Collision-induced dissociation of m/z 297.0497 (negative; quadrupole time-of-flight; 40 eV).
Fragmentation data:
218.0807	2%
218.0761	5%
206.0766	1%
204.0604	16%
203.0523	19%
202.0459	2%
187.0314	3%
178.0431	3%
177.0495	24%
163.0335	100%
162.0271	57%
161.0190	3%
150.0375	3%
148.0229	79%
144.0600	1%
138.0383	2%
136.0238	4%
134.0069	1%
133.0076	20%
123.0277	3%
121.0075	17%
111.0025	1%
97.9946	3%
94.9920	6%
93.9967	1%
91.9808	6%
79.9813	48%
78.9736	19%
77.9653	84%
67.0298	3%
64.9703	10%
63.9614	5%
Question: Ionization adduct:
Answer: [M-H]-
Question: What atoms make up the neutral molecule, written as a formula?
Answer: C11H14N4O2S2
Question: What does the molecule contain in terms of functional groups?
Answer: aniline nitrogen, sulfonamide, benzene ring, thiazole
Question: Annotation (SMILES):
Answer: Cc1cccc2sc(N3CC(NS(N)(=O)=O)C3)nc12
